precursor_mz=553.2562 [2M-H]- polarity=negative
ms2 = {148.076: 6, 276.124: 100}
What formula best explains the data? C15H19NO4. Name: 1-(3,4-dimethylbenzoyl)-4-hydroxypiperidine-4-carboxylic acid. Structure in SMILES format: Cc1ccc(C(=O)N2CCC(O)(C(=O)O)CC2)cc1C. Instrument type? Bruker timsTOF Pro 2. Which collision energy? 40 eV. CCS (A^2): 235.4.
